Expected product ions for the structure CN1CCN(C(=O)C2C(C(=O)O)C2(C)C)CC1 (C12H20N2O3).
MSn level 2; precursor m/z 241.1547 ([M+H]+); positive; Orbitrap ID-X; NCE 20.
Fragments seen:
98.0839 29 C5H10N2+
101.1073 352 C5H13N2+
113.0597 33 C6H9O2+
127.0866 37 C6H11N2O+
141.0547 120 C7H9O3+
223.1441 999 C12H19N2O2+
241.1546 204 C12H21N2O3+
